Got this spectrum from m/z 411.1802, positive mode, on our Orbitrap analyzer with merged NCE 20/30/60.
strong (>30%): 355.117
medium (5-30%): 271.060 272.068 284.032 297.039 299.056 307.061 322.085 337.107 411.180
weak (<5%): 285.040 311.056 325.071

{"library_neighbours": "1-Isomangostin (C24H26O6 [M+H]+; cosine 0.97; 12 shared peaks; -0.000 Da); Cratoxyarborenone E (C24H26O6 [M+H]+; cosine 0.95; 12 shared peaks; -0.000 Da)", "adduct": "[M+H-H2O]+", "neutral_mass": "428.1835", "candidate_formulas": "C24H28O7 (0.0 ppm), C20H24F4N4O2 (-0.1 ppm), C17H28N6O5S (-1.6 ppm), C15H22F2N10O3 (-2.2 ppm); 74 CHNOPSFCl formulas within 5 ppm", "formula": "C24H28O7", "fragments": "355.117 C20H19O6+, 299.056 C16H11O6+, 297.039 C16H9O6+, 284.032 C15H8O6+, 271.060 C15H11O5+", "neutral_losses": "C4H8 (butene) to 355.117", "class": "Benzopyrans", "np_class": "Shikimates and Phenylpropanoids; Xanthones", "groups": "phenol; alcohol; methoxy; benzene ring; prenyl", "smiles": "c1(CCC(C)(C)O)c(O)cc2oc3cc(O)c(OC)c(CC=C(C)C)c3c(=O)c2c1O", "name": "Cratoxylone"}
